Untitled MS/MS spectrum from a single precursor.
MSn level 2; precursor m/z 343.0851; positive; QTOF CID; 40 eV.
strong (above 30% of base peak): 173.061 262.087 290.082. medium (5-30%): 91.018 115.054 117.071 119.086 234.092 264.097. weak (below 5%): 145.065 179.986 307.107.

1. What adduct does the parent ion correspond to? [M+H]+
2. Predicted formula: C18H15ClN2O3
3. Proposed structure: c1cc(Cl)c(NC(=O)c2oc3c(C)cccc3c2C)cc1C(N)=O
